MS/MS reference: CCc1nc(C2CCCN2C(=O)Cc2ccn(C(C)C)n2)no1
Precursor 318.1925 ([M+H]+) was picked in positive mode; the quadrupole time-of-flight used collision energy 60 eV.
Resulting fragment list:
strong (>30%): 70.065 [C4H8N+] 81.045 [C4H5N2+]
medium (5-30%): 109.041 [C5H5N2O+] 123.092 [C7H11N2+]
